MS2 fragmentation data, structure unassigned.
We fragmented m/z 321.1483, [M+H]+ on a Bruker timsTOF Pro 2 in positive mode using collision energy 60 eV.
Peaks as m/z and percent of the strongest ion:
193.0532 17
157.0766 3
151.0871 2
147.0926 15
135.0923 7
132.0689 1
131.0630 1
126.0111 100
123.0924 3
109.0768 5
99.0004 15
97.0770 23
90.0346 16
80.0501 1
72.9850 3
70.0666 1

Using [M+H]+, the arithmetic 321.1483 - 1.0073 gives 320.1410 Da for M.
Mass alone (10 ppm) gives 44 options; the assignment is C16H21ClN4O, error +2.0 ppm, RDBE 8.
Explained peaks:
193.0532 C10H10ClN2+, loss of C6H12N2O
135.0923 C8H11N2+, loss of C8H11ClN2O
126.0111 C6H5ClN+, loss of C10H17N3O
123.0924 C7H11N2+, loss of C9H11ClN2O
109.0768 C6H9N2+, loss of C10H13ClN2O
97.0770 C5H9N2+, loss of C11H13ClN2O
90.0346 C6H4N+, loss of C10H18ClN3O
Which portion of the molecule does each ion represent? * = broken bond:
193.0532 *C1CC(*)N(Cc2ccncc2Cl)C1
126.0111 *Cc1ccncc1Cl
123.0924 *CC(*)c1nc(C)c(C)[nH]1
109.0768 *C(*)c1nc(C)c(C)[nH]1
It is 3-chloro-4-{[(2S,4R)-2-(4,5-dimethyl-1H-imidazol-2-yl)-4-methoxypyrrolidin-1-yl]methyl}pyridine, C16H21ClN4O; SMILES string COC1CC(c2nc(C)c(C)[nH]2)N(Cc2ccncc2Cl)C1.
